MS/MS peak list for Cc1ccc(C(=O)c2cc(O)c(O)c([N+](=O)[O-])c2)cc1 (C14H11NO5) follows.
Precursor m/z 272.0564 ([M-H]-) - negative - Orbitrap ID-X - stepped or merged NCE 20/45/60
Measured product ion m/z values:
peak(141.0706, 4) peak(169.0653, 8) peak(181.0653, 16) peak(182.0605, 12) peak(225.0548, 15) peak(242.0575, 8) peak(255.0525, 5) peak(272.0554, 100)
